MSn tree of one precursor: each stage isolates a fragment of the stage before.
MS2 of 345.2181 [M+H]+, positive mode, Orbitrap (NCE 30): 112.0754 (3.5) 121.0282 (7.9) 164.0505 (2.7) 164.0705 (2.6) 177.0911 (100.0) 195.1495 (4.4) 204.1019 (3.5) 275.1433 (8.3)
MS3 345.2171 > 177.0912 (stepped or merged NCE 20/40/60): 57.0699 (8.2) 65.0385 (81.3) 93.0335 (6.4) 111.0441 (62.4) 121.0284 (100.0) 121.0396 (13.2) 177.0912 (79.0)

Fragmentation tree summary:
C20H29N2O3+ -(C9H16N2O)-> C11H13O2+
Formula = C20H28N2O3
Smiles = CC(C)COc1cccc(C(=O)N2CCCCC2C2CNC(=O)C2)c1
